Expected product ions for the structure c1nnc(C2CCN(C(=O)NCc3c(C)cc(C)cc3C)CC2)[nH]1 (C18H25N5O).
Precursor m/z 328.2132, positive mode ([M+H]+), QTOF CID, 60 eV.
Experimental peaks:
**30-100%** 105.0710 [C8H9+] 133.1022 [C10H13+]
**5-30%** 91.0546 [C7H7+] 93.0714 115.0557 [C9H7+] 117.0704 [C9H9+] 118.0795 [C9H10+] 121.0651 131.0873 [C10H11+] 136.0879 [C7H10N3+]
**0-5%** 77.0389 [C6H5+] 79.0546 103.0557 [C8H7+] 107.0865 [C8H11+] 110.0716 [C5H8N3+] 179.0959 [C8H11N4O+]
